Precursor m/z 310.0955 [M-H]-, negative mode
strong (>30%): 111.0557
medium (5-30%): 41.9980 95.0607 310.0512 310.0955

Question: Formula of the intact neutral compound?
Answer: C14H18ClN3O3
Question: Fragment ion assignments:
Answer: 41.9980 CNO-
Question: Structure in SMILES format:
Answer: CCOC(=O)N1CCN(C(=O)Nc2cccc(Cl)c2)CC1
Question: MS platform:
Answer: Orbitrap ID-X
Question: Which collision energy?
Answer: NCE 30%
